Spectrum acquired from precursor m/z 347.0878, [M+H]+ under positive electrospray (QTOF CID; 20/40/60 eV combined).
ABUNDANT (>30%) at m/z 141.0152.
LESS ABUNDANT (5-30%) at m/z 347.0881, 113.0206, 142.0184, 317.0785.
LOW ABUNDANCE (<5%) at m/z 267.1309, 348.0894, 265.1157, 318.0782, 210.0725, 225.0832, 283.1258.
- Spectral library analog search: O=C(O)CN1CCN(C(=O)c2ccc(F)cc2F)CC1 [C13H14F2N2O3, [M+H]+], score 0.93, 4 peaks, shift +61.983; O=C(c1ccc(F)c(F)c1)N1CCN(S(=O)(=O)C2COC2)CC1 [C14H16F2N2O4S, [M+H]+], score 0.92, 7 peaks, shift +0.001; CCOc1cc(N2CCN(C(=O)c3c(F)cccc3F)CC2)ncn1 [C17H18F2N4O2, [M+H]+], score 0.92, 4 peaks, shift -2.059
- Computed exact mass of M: 346.0799
- Give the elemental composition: C14H16F2N2O4S
- Determine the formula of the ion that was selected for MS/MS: C14H17F2N2O4S+
- Assign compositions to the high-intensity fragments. 317.0785 C13H15F2N2O3S+, 141.0152 C7H3F2O+, 113.0206 C6H3F2+
- Mass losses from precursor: CH2O (formaldehyde) to 317.0785
- SMILES: C1CN(S(=O)(=O)C2COC2)CCN1C(=O)c1c(F)cccc1F
